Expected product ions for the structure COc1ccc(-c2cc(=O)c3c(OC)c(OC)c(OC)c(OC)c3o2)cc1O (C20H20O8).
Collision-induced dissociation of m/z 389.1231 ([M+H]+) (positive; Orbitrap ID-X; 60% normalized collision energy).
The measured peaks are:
Dominant, >30%	183.0288 / 211.0238 / 316.0579 / 344.0525 / 359.0758 [C18H15O8+]
Intermediate, 5-30%	287.0553 / 313.0709 [C17H13O6+] / 331.0812 [C17H15O7+]
